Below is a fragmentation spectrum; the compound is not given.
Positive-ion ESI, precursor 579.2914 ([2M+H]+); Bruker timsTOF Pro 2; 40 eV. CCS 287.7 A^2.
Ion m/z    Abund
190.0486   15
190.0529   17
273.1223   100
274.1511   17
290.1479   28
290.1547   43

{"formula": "C15H19N3O3", "smiles": "NCC(NC(=O)c1ccc(N2CCOC2=O)cc1)C1CC1", "name": "N-(2-amino-1-cyclopropylethyl)-4-(2-oxo-1,3-oxazolidin-3-yl)benzamide"}
